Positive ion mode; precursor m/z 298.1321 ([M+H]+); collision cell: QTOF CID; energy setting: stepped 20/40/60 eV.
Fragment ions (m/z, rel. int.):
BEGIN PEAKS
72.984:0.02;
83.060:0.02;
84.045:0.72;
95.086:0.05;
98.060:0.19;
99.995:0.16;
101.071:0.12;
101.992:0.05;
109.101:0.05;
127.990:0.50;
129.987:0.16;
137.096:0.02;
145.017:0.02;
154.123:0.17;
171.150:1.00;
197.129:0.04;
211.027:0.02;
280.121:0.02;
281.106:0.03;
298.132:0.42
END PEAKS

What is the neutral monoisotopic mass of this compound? 297.1244
Q: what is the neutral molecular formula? C14H20ClN3O2
Total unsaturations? 6
Compound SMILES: CC(C)(C)C1NC(=O)CCC1NC(=O)c1cc(Cl)c[nH]1
